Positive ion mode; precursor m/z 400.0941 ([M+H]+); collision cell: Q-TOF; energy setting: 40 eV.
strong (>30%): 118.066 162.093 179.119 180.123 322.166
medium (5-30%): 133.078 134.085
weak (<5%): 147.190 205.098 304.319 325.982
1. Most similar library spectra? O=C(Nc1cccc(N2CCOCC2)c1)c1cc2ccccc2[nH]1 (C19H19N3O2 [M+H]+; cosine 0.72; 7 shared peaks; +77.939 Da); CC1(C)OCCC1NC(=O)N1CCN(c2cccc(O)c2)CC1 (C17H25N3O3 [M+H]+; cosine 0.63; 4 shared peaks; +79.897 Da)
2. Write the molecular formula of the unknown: C17H16F3N3O3S
3. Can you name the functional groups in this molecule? amide, lactam, thioether, benzene ring, trifluoromethyl
4. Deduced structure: c1c(CN(C)C(=O)CC2Sc3ccc(C(F)(F)F)cc3NC2=O)noc1C
